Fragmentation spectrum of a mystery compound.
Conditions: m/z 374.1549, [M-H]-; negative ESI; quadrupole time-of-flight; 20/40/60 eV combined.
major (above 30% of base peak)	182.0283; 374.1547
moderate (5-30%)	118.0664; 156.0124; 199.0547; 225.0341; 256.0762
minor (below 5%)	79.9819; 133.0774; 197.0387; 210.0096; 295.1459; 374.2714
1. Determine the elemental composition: C19H25N3O3S
2. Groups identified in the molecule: sulfonamide, urea, benzene ring
3. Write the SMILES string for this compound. Cc1ccc(CN(C)C(=O)NC(C)c2ccc(S(N)(=O)=O)cc2)c(C)c1
